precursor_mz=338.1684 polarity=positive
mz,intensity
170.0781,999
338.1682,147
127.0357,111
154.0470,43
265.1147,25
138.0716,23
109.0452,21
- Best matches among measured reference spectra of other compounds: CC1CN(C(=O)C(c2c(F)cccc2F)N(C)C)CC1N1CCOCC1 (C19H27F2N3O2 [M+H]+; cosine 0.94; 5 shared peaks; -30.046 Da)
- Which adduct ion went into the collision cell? [M+H]+
- What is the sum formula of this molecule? C17H21F2N3O2
- Formula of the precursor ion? C17H22F2N3O2+
- Groups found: amide; lactam; tertiary amine; benzene ring; piperazine; aryl fluoride
- SMILES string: c1(F)cccc(F)c1C(C(=O)N1CCN(C2CC2)C(=O)C1)N(C)C
- Which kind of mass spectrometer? Bruker timsTOF Pro 2
- CE: stepped 20/40/60 eV
- CCS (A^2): 172.7
